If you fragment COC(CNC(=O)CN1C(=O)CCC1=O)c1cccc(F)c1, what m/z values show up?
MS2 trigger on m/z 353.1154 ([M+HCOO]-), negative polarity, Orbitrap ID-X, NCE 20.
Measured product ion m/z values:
44.998:100 287.104:6 307.110:30
